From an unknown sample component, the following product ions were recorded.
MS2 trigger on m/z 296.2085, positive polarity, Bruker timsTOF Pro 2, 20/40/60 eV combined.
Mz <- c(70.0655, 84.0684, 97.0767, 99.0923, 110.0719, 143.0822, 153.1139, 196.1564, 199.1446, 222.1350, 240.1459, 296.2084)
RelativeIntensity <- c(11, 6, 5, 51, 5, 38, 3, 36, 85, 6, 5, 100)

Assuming [M+H]+, subtracting the adduct gives 296.2085 - 1.0073 = 295.2012 Da for the neutral.
Only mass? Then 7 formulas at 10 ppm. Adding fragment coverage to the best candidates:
C14H25N5O2 +1.3 ppm, 100%
C11H26FN5O3 -2.5 ppm, 44%
C12H30N3O3P -4.3 ppm, 47%
C12H24F3N5 +9.6 ppm, 34%
Given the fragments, C14H25N5O2 is the most plausible formula (+1.3 ppm; RDBE 5).
Top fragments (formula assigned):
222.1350 C10H16N5O+, loss of C4H10O
199.1446 C10H19N2O2+, loss of C4H7N3
196.1564 C9H18N5+, loss of C5H8O2
143.0822 C6H11N2O2+, loss of C8H15N3
99.0923 C5H11N2+, loss of C9H15N3O2
84.0684 C4H8N2+, loss of C10H18N3O2
70.0655 C4H8N+, loss of C10H18N4O2
Substructures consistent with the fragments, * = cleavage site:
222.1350 *C(=O)N1CCN(Cc2n[nH]c(CC)n2)CC1
199.1446 *CN1CCN(C(=O)OCC(C)C)CC1
196.1564 *N1CCN(Cc2n[nH]c(CC)n2)CC1
99.0923 *CN1CCN(*)CC1
Candidate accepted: CCc1nc(CN2CCN(C(=O)OCC(C)C)CC2)n[nH]1, C14H25N5O2.
